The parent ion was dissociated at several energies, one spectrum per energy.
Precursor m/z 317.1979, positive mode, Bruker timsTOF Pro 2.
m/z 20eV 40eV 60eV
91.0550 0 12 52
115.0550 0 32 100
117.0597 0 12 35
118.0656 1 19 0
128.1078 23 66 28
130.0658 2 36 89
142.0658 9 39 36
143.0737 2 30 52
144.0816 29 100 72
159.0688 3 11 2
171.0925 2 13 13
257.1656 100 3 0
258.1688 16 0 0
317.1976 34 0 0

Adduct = [M+H]+
Fragments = 159.0688 C8H7N4+; 128.1078 C7H14NO+; 91.0550 C7H7+
Formula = C17H24N4O2
Name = (2R,6S)-4-({1-[2-(methoxymethyl)phenyl]-1H-1,2,3-triazol-4-yl}methyl)-2,6-dimethylmorpholine
Smiles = COCc1ccccc1-n1cc(CN2CC(C)OC(C)C2)nn1
